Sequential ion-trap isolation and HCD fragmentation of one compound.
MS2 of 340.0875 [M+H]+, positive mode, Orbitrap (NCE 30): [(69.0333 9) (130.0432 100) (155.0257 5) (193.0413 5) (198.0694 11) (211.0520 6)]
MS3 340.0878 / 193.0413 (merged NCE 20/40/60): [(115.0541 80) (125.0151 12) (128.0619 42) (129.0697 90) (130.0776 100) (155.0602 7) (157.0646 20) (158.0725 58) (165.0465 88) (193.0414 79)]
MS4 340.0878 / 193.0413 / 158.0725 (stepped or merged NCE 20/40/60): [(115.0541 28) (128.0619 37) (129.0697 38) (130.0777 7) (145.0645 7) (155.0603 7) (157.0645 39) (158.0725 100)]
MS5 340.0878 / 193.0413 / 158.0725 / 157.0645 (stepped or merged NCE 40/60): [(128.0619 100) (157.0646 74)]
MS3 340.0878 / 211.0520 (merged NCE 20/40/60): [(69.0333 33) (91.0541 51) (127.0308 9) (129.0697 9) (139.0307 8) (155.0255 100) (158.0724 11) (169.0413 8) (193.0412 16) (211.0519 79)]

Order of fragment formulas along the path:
C15H19ClN3O2S+, minus C4H9N3OS gives C11H10ClO+, minus Cl gives C11H10O+, minus H gives C11H9O+
C15H19ClN3O2S+, minus C4H7N3S gives C11H12ClO2+
1. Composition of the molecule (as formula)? C15H18ClN3O2S
2. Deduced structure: CCc1nnc(NC(=O)CCCOc2ccc(Cl)cc2C)s1
